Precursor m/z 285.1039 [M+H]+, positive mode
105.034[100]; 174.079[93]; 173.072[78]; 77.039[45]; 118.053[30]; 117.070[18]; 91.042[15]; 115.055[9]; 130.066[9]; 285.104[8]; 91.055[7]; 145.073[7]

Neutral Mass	284.0961
Formula	C16H13FN2O2
Precursor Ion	C16H14FN2O2+
Rdbe	11
Smiles	CC(Oc1ccccc1F)c1nnc(-c2ccccc2)o1
Instrument	Bruker timsTOF Pro 2
Collision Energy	stepped 20/40/60 eV
Ccs	163.7
